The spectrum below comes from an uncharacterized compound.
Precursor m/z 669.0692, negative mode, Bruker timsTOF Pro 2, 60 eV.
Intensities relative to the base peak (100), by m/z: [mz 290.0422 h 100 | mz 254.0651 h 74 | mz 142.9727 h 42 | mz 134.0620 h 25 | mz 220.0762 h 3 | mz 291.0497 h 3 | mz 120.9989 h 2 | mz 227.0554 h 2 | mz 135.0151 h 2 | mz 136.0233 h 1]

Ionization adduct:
[2M-H]-
Assign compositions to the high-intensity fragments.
290.0422 C15H13ClNOS-; 254.0651 C15H12NOS-; 142.9727 C6H4ClS-
Any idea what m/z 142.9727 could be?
C6H4ClS-
Give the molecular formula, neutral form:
C16H14ClNO3S
Tentative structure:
O=C(O)Cc1cccc(C(=O)N2CCc3sc(Cl)cc3C2)c1
